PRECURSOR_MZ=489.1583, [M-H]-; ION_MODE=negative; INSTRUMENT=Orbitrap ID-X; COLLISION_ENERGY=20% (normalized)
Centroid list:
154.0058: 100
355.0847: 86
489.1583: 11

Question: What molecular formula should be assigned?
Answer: C28H27ClN2O4
Question: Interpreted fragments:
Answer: 355.0847 C19H16ClN2O3-; 154.0058 C7H5ClNO-
Question: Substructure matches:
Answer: amide; imide; methoxy; benzene ring; aryl chloride
Question: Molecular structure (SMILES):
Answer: CCc1ccc(N2C(=O)CC(N(CCc3ccc(OC)cc3)C(=O)c3ccc(Cl)cc3)C2=O)cc1
Question: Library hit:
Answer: 4-chloro-N-[1-(4-ethylphenyl)-2,5-dioxopyrrolidin-3-yl]-N-[2-(4-methoxyphenyl)ethyl]benzamide
